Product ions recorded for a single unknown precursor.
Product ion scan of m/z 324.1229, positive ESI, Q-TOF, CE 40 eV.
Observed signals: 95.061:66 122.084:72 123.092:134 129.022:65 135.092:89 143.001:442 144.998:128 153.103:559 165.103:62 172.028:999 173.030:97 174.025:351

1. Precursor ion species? [M+H]+
2. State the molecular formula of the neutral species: C14H18ClN5O2
3. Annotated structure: n1ccc(C2OCCC2CNc2nc(OC)ncc2Cl)n1C
4. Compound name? 5-chloro-2-methoxy-N-{[(2R,3S)-2-(1-methyl-1H-pyrazol-5-yl)oxolan-3-yl]methyl}pyrimidin-4-amine
